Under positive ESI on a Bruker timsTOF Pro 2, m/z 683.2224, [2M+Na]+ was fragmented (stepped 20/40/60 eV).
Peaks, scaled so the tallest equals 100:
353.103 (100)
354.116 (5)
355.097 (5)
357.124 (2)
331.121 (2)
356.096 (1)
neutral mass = 330.1150
formula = C16H18N4O2S
